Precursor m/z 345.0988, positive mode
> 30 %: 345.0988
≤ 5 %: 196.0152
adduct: [M+Na]+
formula: C14H18N4O3S
instrument: Orbitrap ID-X
collision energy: 20% (normalized)
